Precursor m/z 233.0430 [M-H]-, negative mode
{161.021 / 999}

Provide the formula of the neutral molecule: C10H9F3O3
Inferred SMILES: O=C(O)C(C)Oc1ccccc1C(F)(F)F
What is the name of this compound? 2-[2-(trifluoromethyl)phenoxy]propanoic acid
Instrument: Orbitrap ID-X
Energy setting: 20% (normalized)
